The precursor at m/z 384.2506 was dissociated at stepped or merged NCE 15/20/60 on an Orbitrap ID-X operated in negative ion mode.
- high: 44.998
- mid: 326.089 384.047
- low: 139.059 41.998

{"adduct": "[M+HCOO]-", "neutral_mass": "339.2522", "formula": "C18H33N3O3", "groups": "alcohol, tertiary amine, urea, piperazine", "smiles": "CC1CN(C(=O)NCC2CCOC3(CCC3)C2)CC(C)N1CCO"}
